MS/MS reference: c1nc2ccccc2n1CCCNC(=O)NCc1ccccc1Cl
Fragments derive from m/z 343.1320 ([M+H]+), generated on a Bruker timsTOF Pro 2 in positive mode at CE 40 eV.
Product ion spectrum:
high:
125.016 [C7H6Cl+]	225.080 [C11H14ClN2O+]
mid:
119.061 [C7H7N2+]	202.098 [C11H12N3O+]
low:
132.046 [C8H6NO+]	154.042
